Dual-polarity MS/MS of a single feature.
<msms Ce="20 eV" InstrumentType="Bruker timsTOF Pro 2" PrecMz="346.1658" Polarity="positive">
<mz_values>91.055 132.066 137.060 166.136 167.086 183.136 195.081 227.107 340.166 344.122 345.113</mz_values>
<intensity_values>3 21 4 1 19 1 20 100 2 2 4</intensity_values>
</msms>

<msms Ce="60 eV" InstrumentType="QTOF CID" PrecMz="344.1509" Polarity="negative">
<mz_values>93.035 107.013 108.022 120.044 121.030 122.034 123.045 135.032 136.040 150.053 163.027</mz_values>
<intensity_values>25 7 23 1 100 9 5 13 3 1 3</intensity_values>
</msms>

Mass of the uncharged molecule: 345.1585 from 346.1658 as [M+H]+; 345.1582 from 344.1509 as [M-H]-.
Which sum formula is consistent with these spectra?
C19H23NO5
Annotated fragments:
from the [M+H]+ precursor, 227.107 C15H15O2+; 195.081 C14H11O+; 167.086 C13H11+; 137.060 C8H9O2+; 132.066 C5H10NO3+
SMILES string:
COc1cc(CNC(=O)C(C)(O)CO)ccc1OCc1ccccc1
